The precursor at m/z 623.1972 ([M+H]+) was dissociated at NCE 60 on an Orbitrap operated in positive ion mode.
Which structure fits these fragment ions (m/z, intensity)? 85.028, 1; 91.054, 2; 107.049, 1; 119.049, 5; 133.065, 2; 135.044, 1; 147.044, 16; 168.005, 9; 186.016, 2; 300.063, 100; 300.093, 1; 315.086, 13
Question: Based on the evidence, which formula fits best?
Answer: C29H34O15
Question: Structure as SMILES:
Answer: COc1ccc(-c2cc(=O)c3c(O)c(OC)c(OC4OC(CO)C(O)C(O)C4OC4OC(C)C(O)C(O)C4O)cc3o2)cc1
